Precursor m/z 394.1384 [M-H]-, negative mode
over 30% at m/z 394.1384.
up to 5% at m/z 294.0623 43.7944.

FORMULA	C19H20F3N3O3
RDBE	10
SMILES	O=C(NC(CN1CCOCC1)c1ccccc1)c1cc(C(F)(F)F)c[nH]c1=O
INSTRUMENT	Orbitrap ID-X
COLLISION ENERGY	NCE 20%
